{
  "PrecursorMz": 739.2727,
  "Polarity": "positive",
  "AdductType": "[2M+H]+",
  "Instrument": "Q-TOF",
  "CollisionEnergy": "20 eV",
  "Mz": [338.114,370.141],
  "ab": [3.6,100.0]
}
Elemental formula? C19H19N3O5. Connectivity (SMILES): COC(=O)c1n[nH]c2ccc(NC(=O)c3cc(OC)c(C)c(OC)c3)cc12.
